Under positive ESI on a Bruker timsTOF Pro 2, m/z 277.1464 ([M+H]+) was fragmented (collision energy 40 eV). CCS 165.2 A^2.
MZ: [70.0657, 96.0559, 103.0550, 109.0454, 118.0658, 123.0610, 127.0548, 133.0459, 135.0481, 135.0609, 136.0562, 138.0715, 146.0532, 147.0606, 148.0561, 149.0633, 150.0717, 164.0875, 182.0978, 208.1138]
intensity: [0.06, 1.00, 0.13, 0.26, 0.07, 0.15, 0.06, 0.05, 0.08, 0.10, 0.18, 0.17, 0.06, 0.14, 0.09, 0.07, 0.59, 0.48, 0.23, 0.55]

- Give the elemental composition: C14H17FN4O
- What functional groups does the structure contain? tertiary amine, benzene ring, morpholine, aryl fluoride
- Proposed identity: 2-(3-fluorophenyl)-4-[1-(4H-1,2,4-triazol-3-yl)ethyl]morpholine
- Please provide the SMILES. CC(c1nnc[nH]1)N1CCOC(c2cccc(F)c2)C1
